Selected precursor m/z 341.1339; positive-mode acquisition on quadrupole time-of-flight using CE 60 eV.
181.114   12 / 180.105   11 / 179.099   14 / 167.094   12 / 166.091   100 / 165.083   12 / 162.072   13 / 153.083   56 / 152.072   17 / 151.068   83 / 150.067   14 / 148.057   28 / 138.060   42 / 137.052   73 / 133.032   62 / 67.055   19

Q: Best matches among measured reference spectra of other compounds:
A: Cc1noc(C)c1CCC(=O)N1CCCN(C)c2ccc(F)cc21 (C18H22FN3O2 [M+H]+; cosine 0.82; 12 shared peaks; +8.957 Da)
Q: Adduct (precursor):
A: [M+H]+
Q: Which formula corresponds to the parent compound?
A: C16H21FN2O3S
Q: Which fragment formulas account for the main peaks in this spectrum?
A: 151.068 C8H8FN2+, 137.052 C7H6FN2+, 133.032 C5H9O2S+
Q: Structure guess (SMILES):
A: CN1CCCN(C(=O)CC2CCS(=O)(=O)C2)c2cc(F)ccc21
